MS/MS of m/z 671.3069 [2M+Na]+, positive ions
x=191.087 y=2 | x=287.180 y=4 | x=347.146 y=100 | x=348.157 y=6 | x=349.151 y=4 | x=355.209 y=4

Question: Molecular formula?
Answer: C18H20N4O2
Question: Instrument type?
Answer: Bruker timsTOF Pro 2
Question: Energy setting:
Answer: stepped 20/40/60 eV
Question: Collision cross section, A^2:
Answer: 244.8
